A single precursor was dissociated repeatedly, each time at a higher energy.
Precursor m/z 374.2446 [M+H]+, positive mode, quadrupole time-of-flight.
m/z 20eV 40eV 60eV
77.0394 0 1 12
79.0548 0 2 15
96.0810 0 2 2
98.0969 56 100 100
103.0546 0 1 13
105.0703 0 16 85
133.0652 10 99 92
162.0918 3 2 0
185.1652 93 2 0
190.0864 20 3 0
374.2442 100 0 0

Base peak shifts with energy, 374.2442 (C21H32N3O3+) first, then 98.0969 (C6H12N+) at the top of the ramp.
formula: C21H31N3O3
smiles: C1COCCN1CC1CCN(C(=O)CNC(=O)c2cc(C)cc(C)c2)CC1
